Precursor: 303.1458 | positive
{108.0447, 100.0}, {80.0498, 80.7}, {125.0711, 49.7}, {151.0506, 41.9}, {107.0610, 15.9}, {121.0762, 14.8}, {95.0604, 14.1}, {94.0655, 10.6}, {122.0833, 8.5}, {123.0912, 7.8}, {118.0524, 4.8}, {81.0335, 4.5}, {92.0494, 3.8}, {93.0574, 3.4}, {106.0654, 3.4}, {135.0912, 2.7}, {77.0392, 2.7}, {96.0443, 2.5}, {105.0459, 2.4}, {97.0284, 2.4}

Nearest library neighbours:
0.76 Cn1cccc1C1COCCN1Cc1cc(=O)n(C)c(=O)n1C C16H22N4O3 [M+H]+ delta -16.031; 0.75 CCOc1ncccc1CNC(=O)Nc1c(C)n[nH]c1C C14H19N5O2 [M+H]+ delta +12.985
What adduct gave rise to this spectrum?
[M+H]+
Calc. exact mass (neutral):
302.1379
Write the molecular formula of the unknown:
C15H18N4O3
Which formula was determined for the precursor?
C15H19N4O3+
Top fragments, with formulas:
125.0711 C6H9N2O+; 108.0447 C6H6NO+; 80.0498 C5H6N+
Suggested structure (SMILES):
Cc1ccc(O)c(NC(=O)C2CCOC2c2ccnn2C)n1
Instrument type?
Bruker timsTOF Pro 2
Collision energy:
60 eV
Collision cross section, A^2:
170.0
